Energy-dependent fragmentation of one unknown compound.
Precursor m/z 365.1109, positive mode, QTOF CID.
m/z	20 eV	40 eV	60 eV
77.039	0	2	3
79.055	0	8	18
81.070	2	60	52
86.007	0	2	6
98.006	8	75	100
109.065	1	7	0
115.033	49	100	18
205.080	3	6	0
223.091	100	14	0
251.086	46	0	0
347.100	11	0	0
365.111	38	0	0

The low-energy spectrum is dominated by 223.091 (C11H15N2OS+), the high-energy spectrum by 98.006 (C4H4NS+).
adduct: [M+H]+
formula: C16H20N4O2S2
smiles: c1(CNC(=O)C2CCC(C(=O)NCc3nccs3)CC2)nccs1
